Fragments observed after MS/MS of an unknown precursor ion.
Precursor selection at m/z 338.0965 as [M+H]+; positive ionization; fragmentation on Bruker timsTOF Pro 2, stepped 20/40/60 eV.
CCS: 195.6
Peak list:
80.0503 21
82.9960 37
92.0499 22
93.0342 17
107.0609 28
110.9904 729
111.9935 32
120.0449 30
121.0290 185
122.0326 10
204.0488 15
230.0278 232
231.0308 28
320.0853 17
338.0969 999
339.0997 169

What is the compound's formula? C18H15N3O2S. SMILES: O=C(NCc1ccncc1)c1ccc(NC(=O)c2ccsc2)cc1. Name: N-(4-{[(pyridin-4-yl)methyl]carbamoyl}phenyl)thiophene-3-carboxamide.
